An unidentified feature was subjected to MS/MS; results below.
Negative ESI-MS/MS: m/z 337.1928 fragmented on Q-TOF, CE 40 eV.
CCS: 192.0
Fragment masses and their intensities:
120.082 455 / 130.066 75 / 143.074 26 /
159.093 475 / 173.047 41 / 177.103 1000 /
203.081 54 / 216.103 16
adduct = [M-H]-
formula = C21H26N2O2
smiles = CCCC(C(=O)NCC(=O)Nc1c(C)cccc1C)c1ccccc1
